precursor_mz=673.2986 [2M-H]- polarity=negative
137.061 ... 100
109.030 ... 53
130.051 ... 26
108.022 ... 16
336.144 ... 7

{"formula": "C17H23NO6", "fragments": "137.061 C8H9O2-, 130.051 C5H8NO3-, 109.030 C6H5O2-", "groups": "carboxylic acid, amide, benzene ring, morpholine", "smiles": "CCOc1ccccc1OCCCC(=O)N1CCOCC1C(=O)O", "instrument": "Bruker timsTOF Pro 2", "collision_energy": "60 eV", "ccs": "249.3"}
